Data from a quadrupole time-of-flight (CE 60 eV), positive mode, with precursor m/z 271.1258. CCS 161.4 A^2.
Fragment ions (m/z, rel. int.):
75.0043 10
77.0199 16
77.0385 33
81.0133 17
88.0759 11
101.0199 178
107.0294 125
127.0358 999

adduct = [M+H]+
formula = C13H16F2N2O2
smiles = O=C(CNCc1ccc(F)cc1F)N1CCOCC1
